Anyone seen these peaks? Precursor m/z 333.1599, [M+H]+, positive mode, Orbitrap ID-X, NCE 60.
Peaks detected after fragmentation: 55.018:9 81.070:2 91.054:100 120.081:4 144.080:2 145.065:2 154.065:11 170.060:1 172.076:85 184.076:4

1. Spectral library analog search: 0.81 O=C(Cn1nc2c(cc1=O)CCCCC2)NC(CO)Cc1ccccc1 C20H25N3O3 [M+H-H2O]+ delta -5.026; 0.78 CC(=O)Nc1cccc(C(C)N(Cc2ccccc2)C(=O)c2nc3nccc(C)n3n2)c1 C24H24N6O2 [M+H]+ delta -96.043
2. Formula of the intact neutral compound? C21H20N2O2
3. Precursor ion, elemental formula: C21H21N2O2+
4. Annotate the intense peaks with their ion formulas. 184.076 C12H10NO+, 172.076 C11H10NO+, 154.065 C11H8N+, 120.081 C8H10N+, 91.054 C7H7+, 55.018 C3H3O+
5. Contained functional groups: amide, tertiary amine, benzene ring
6. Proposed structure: CC(=O)Nc1cccc2ccc3c(c12)CN(Cc1ccccc1)CO3
